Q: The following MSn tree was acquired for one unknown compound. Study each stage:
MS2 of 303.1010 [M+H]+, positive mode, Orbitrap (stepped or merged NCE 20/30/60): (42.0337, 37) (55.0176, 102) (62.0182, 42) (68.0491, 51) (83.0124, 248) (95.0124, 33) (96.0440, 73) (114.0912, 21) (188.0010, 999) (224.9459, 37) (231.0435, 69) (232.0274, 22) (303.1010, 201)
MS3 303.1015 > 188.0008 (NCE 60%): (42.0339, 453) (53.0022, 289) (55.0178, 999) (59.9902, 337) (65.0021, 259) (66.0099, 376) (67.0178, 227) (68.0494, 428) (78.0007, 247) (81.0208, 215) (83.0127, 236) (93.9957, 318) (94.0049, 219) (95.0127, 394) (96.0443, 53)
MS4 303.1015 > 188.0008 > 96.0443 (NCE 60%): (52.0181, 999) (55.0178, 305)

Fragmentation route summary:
C12H19N2O5S+ -(C6H13NO)-> C6H6NO4S+ -(CO3S)-> C5H6NO+
Question: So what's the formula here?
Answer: C12H18N2O5S
Question: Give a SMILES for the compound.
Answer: CCC1COCCN1C(=O)c1coc(S(=O)(=O)NC)c1
